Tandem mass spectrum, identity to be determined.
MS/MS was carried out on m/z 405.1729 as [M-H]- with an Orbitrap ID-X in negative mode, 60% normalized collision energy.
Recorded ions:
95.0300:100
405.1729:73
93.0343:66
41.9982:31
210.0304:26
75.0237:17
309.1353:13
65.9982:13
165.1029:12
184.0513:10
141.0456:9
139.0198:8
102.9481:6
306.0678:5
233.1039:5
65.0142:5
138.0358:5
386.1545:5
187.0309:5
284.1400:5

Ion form [M-H]-; neutral M computed as 405.1729 + 1.0073 = 406.1802.
Even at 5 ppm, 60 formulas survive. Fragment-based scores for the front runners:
C13H21F3N10O2 +0.2 ppm, 86%
C23H23FN4O2 -0.8 ppm, 98%
C14H25F2N8O2P -1.1 ppm, 86%
C15H25ClF2N8O -1.5 ppm, 89%
C16H28F5N2O2P -1.7 ppm, 86%
Of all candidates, C23H23FN4O2 explains the product ions best (-0.8 ppm, RDBE 14).
Can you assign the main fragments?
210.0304 C11H4N3O2-, loss of C12H18FN
95.0300 C6H4F-, loss of C17H18N4O2
93.0343 C6H5O-, loss of C17H17FN4O
75.0237 C6H3-, loss of C17H19FN4O2
41.9982 CNO-, loss of C22H22FN3O; cyanate
Portions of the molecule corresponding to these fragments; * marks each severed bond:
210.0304 *C(=O)Nc1c(C(*)=O)cnn1-c1ccccc1
95.0300 *c1cccc(F)c1
75.0237 *c1ccccc1
Everything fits O=C(Nc1c(C(=O)N2CCCCCC2)cnn1-c1ccccc1)c1cccc(F)c1, a C23H23FN4O2 molecule.
